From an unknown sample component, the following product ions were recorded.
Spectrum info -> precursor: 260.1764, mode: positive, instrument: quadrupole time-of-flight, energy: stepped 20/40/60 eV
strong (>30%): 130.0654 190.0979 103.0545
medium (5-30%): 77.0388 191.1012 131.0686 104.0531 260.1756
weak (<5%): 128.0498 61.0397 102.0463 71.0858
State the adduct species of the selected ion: [M+H]+. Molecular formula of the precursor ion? C15H22N3O+. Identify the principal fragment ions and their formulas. 190.0979 C10H12N3O+, 130.0654 C9H8N+, 103.0545 C8H7+, 77.0388 C6H5+. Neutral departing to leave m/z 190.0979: C5H10. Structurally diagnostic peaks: 77.0388 = phenyl. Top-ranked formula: C15H21N3O. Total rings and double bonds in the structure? 7. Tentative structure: CCC(C)(C)NC(=O)NC(C)c1cccc(C#N)c1.
